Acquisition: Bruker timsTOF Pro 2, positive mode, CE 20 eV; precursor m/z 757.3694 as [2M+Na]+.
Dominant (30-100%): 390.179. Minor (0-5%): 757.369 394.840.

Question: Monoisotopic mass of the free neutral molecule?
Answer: 367.1896
Question: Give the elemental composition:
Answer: C21H25N3O3
Question: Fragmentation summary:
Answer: 390.179 C21H25N3NaO3+
